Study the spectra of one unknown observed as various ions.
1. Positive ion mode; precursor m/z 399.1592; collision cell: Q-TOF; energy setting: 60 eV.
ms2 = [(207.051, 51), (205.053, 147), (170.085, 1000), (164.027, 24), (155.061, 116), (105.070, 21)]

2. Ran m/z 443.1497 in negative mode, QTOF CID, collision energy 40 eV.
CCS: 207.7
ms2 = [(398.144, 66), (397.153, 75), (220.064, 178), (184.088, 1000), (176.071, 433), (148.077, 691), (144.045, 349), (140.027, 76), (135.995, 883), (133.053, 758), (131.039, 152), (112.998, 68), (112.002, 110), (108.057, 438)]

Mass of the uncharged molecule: 398.1519 from 399.1592 as [M+H]+, 398.1515 from 443.1497 as [M+HCOO]-.
formula	C21H23ClN4O2
fragments	from the [M+H]+ precursor, 205.053 C11H10ClN2+; 170.085 C11H10N2+; 155.061 C10H7N2+
smiles	COCc1ccccc1CNC(=O)NC(c1ccc(Cl)cc1)c1nccn1C
name	1-[(4-chlorophenyl)(1-methyl-1H-imidazol-2-yl)methyl]-3-{[2-(methoxymethyl)phenyl]methyl}urea
